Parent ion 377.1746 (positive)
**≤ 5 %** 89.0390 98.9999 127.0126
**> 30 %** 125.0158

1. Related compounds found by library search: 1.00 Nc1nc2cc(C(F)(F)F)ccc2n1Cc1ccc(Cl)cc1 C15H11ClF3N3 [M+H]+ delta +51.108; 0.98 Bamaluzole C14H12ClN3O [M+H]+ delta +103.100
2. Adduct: [M+H]+
3. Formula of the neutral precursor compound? C19H25ClN4O2
4. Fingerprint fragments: 125.0158 = chlorobenzyl
5. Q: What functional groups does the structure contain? amide, tertiary amine, benzene ring, piperidine, aryl chloride
6. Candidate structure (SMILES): CCN(CC(=O)N1CCCC(c2nc(C)no2)C1)Cc1ccccc1Cl
7. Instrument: Bruker timsTOF Pro 2
8. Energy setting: 60 eV
9. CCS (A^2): 186.2
